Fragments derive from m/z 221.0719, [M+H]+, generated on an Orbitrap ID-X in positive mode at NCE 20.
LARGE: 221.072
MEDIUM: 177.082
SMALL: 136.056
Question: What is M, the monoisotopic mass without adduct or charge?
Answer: 220.0648
Question: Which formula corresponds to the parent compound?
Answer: C11H9FN2O2
Question: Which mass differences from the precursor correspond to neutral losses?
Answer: CO2 (carbon dioxide) to 177.082
Question: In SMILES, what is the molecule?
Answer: Cc1c(C(=O)O)cnn1-c1ccccc1F
